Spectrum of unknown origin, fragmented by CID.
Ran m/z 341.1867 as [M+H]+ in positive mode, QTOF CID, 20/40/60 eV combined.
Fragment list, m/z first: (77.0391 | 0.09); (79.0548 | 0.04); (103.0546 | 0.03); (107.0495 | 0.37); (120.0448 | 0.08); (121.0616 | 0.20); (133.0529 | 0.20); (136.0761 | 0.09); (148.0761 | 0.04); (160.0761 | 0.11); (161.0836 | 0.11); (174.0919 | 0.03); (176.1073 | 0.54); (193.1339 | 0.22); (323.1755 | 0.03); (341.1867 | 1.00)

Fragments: 193.1339 C11H17N2O+, 176.1073 C11H14NO+, 161.0836 C10H11NO+, 160.0761 C10H10NO+, 136.0761 C8H10NO+, 133.0529 C8H7NO+, 107.0495 C7H7O+, 77.0391 C6H5+
Formula: C20H24N2O3
Rdbe: 10
Groups: amide; phenol; methoxy; aniline nitrogen; benzene ring; pyrrolidine
Smiles: C1C(NC(=O)CCc2ccccc2O)CCN1c1ccccc1OC
Name: 3-(2-hydroxyphenyl)-N-[1-(2-methoxyphenyl)pyrrolidin-3-yl]propanamide
